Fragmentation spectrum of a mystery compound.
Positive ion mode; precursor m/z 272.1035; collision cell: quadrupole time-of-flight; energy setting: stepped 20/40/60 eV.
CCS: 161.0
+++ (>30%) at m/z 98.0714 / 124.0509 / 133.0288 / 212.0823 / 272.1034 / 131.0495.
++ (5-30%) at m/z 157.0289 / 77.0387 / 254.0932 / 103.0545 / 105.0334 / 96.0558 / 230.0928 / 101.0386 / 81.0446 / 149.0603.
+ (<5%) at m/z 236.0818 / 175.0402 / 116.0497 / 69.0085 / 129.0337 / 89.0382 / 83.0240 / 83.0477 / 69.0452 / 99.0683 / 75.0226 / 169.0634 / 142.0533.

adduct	[M+H]+
fragments	212.0823 C12H10N3O+, 133.0288 C8H5O2+, 131.0495 C9H7O+, 124.0509 C5H6N3O+, 98.0714 C4H8N3+
diagnostic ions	105.0334 = benzoyl, 77.0387 = phenyl
formula	C14H13N3O3
rdbe	10
groups	lactone, amide, benzene ring, pyrazole
smiles	Cn1ccc(NC(=O)CC2OC(=O)c3ccccc32)n1
name	N-(1-methyl-1H-pyrazol-3-yl)-2-(3-oxo-1,3-dihydro-2-benzofuran-1-yl)acetamide
